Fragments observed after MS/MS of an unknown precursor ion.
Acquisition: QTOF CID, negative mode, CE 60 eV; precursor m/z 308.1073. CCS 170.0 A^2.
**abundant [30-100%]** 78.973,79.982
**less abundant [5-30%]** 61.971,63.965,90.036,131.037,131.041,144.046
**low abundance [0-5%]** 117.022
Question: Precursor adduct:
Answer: [M-H]-
Question: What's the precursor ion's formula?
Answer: C14H18N3O3S-
Question: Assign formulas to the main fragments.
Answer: 144.046 C9H6NO-; 131.037 C8H5NO-; 79.982 H2NO2S-; 78.973 HNO2S-; 61.971 NOS-
Question: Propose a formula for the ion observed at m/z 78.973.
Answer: HNO2S-
Question: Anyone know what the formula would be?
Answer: C14H19N3O3S
Question: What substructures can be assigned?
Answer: methoxy, tertiary amine, nitrile, sulfonamide, benzene ring, piperidine
Question: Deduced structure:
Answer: COc1cc(CN2CCCC(S(N)(=O)=O)C2)ccc1C#N
Question: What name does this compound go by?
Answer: 1-[(4-cyano-3-methoxyphenyl)methyl]piperidine-3-sulfonamide
